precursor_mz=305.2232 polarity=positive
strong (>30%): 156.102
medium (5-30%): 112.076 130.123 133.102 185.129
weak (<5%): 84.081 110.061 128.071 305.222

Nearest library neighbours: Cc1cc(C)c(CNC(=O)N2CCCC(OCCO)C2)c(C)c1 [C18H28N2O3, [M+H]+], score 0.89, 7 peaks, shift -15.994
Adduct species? [M+H]+
Candidate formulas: C11H28N8S (+0.5 ppm), C16H33O3P (-2.7 ppm), C18H28N2O2 (+2.8 ppm), C15H32N2O2S (-8.3 ppm); 9 CHNOPSFCl formulas within 10 ppm
Determine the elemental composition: C18H28N2O2
Peak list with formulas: 185.129 C9H17N2O2+; 156.102 C8H14NO2+; 133.102 C10H13+; 130.123 C7H16NO+; 112.076 C6H10NO+
What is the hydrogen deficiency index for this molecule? 6
Structure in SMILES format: CCOCC1CCN(C(=O)NCc2c(C)cc(C)cc2C)C1
Instrument: Bruker timsTOF Pro 2
CE: 20 eV
CCS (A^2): 177.2
